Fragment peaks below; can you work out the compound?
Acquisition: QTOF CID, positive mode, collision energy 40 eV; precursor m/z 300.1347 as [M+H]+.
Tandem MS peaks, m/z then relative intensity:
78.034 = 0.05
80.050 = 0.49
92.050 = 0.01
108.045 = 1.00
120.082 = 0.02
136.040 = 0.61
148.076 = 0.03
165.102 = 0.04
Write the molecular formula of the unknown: C16H17N3O3. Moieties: amide, pyridine. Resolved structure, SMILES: O=C(Cn1ccccc1=O)NC1CCOC1c1cccnc1.
